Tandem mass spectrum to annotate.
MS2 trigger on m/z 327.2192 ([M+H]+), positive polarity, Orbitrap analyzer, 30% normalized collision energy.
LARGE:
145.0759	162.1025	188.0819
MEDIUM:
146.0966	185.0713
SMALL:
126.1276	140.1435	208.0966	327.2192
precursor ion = C19H27N4O+
formula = C19H26N4O
rdbe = 9
smiles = CC(NC(=O)NC1CCC2CCCC2C1)c1nc2ccccc2[nH]1
